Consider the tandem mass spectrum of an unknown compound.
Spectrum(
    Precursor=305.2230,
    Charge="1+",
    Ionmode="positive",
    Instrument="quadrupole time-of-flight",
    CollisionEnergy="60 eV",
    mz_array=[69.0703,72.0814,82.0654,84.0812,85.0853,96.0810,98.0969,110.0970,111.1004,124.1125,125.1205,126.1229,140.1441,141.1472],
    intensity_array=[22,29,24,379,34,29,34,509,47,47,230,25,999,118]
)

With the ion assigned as [M+H]+, the free molecule has mass 305.2230 - 1.0073 = 304.2157.
Elemental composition C18H28N2O2 (+2.1 ppm, RDBE 6), picked from 9 formulas within 10 ppm.
With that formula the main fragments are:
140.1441 C9H18N+, loss of C9H11NO2
125.1205 C8H15N+, loss of C10H14NO2
124.1125 C8H14N+, loss of C10H15NO2
110.0970 C7H12N+, loss of C11H17NO2
84.0812 C5H10N+, loss of C13H19NO2; tetrahydropyridinium (piperidine type)
The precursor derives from N-{[3-(hydroxymethyl)phenyl]methyl}-3-methyl-2-(piperidin-1-yl)butanamide (C18H28N2O2), SMILES CC(C)C(C(=O)NCc1cccc(CO)c1)N1CCCCC1.
